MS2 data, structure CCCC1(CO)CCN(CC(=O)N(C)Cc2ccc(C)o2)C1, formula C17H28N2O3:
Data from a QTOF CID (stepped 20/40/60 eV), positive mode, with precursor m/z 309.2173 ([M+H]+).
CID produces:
67.0545;0.022 [C5H7+]  95.0494;1.000 [C6H7O+]  156.1392;0.429 [C9H18NO+]  213.1605;0.029 [C11H21N2O2+]  215.1762;0.248 [C11H23N2O2+]  309.2180;0.428 [C17H29N2O3+]
CCS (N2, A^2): 176.8
